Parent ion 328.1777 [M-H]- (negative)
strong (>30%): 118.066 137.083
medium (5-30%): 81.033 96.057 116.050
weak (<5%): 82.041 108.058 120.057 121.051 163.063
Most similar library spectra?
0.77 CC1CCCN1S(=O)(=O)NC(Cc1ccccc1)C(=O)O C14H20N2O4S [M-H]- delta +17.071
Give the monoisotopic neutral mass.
329.1852
Assigned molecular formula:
C17H23N5O2
Double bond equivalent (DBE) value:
9
Substructures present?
urea; benzene ring
In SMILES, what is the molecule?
CCOC(CNC(=O)NC1CCc2ncnn2C1)c1ccccc1
Instrument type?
Bruker timsTOF Pro 2
Collision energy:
40 eV
CCS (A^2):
182.7
